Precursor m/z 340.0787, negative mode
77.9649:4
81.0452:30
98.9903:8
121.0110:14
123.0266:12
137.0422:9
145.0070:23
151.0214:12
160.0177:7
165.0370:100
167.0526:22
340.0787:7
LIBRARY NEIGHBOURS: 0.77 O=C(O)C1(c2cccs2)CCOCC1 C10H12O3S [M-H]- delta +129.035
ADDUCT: [M-H]-
NEUTRAL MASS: 341.0868
FORMULA: C14H19N3O3S2
PRECURSOR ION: C14H18N3O3S2-
SMILES: Cn1cc(S(=O)(=O)NCC2(c3cccs3)CCOCC2)cn1
INSTRUMENT: Orbitrap ID-X
COLLISION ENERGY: NCE 45%
